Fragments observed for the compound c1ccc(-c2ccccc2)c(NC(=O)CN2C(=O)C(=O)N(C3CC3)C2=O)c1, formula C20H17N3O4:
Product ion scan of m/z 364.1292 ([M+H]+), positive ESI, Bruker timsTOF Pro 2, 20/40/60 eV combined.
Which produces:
Tall (> 30 %): 139.0507 [C6H7N2O2+] 167.0456 [C7H7N2O3+] 170.0968 [C12H12N+] 192.0812 [C14H10N+] 346.1186 [C20H16N3O3+] 364.1294 [C20H18N3O4+] | Medium (5–30 %): 165.0701 182.0966 [C13H12N+]
